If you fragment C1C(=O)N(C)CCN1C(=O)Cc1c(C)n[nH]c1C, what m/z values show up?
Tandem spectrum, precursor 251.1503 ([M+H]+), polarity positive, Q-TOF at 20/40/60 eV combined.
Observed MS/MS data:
abundant (> 30 %)	109.077 [C6H9N2+] 251.151 [C12H19N4O2+]
less abundant (5–30 %)	115.087 [C5H11N2O+] 137.072 [C7H9N2O+] 194.130 [C10H16N3O+]
low abundance (≤ 5 %)	86.061 [C4H8NO+] 87.092 [C4H11N2+]
Ion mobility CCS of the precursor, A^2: 161.0
